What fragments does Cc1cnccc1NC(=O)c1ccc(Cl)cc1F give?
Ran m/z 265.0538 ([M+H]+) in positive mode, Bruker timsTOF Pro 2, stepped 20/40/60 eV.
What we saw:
74.015=0.04 (C6H2+), 82.066=0.02, 93.014=0.03 (C6H2F+), 108.985=0.15, 110.061=1.00, 128.991=0.42 (C6H3ClF+), 156.002=0.03 (C7H4ClFN+), 156.986=0.63 (C7H3ClFO+), 265.054=0.52 (C13H11ClFN2O+)
Ion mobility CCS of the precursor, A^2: 156.5
